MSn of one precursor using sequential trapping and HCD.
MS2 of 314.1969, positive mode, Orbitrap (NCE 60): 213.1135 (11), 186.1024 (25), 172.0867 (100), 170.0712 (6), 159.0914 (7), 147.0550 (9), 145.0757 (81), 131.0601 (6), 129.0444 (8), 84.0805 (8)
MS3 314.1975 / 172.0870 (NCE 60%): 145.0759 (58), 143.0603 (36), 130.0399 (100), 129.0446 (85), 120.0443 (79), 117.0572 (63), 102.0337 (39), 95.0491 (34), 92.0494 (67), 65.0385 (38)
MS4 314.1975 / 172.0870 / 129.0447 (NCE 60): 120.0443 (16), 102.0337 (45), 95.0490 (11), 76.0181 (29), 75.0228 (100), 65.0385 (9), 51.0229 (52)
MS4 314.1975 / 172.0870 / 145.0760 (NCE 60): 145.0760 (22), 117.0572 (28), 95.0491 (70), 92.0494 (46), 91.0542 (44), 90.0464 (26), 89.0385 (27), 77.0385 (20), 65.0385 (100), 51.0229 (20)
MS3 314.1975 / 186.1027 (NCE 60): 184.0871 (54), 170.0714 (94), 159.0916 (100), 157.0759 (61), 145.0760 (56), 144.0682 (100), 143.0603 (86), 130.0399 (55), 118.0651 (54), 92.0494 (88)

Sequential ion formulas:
C17H24N5O+, minus C7H14N2O gives C10H10N3+, minus C2H5N gives C8H5N2+
C17H24N5O+, minus C7H14N2O gives C10H10N3+, minus CHN gives C9H9N2+
C17H24N5O+, minus C6H12N2O gives C11H12N3+
Question: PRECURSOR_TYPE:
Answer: [M+H]+
Question: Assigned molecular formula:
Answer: C17H23N5O
Question: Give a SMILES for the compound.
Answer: CN1CCN(c2nc3ccccc3nc2N2CCOCC2)CC1
